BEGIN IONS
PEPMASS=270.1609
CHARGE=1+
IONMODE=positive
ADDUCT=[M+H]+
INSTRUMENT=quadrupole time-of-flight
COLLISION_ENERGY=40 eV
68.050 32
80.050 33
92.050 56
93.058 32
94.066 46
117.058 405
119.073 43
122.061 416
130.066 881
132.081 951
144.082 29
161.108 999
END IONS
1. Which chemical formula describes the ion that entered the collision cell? C16H20N3O+
2. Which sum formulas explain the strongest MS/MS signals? 161.108 C10H13N2+, 132.081 C9H10N+, 130.066 C9H8N+, 122.061 C7H8NO+, 117.058 C8H7N+
3. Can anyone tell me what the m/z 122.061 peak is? C7H8NO+
4. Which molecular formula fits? C16H19N3O
5. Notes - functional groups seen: tertiary amine; pyridine; pyrrolidine
6. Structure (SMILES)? c1cncc(C2CCCN2Cc2ncc(C3CC3)o2)c1
